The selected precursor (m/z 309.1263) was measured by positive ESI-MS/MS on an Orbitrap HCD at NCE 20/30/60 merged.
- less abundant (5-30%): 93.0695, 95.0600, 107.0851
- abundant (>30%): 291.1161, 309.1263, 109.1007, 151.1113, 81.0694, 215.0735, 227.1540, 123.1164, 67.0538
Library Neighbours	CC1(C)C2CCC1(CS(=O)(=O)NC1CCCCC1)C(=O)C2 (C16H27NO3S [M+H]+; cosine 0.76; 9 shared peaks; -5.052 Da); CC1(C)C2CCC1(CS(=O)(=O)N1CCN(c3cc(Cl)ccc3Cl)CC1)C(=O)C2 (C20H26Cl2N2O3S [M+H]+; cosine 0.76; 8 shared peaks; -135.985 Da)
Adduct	[M+H]+
Candidate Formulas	C18H16F4 (+0.7 ppm), C13H22F2N2S2 (-0.7 ppm), C15H20N2O3S (-1.4 ppm), C9H19F3N2O6 (-1.6 ppm); 21 CHNOPSFCl formulas within 5 ppm
Formula	C15H20N2O3S
Fragments	291.1161 C15H19N2O2S+, 151.1113 C10H15O+, 109.1007 C8H13+
Groups	ketone, sulfonamide, pyridine
Smiles	CC1(C)C2CCC1(CS(=O)(=O)Nc1ccccn1)C(=O)C2
